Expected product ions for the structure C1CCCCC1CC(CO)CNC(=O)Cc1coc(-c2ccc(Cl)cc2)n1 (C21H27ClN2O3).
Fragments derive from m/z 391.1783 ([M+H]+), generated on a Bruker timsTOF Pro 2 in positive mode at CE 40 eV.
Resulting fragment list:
- 220.016  1.000 <C11H7ClNO2+>
- 192.022  0.601 <C10H7ClNO+>
- 164.026  0.268 <C9H7ClN+>
- 138.995  0.231
- 137.016  0.394
- 95.086  0.752 <C7H11+>
- 81.070  0.702 <C6H9+>
